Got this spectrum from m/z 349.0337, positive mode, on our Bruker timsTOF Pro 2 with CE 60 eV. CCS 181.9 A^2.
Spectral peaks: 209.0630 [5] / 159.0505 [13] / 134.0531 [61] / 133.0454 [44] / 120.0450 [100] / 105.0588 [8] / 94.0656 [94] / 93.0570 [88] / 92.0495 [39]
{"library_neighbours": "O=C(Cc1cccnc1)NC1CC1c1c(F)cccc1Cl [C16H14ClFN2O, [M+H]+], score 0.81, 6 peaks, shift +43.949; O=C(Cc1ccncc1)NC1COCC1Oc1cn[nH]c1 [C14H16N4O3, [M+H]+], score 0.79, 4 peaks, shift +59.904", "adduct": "[M+H]+", "formula": "C16H14BrFN2O", "groups": "amide; benzene ring; pyridine; aryl fluoride; aryl bromide", "smiles": "O=C(Cc1ccncc1)NC1CC1c1ccc(Br)c(F)c1"}
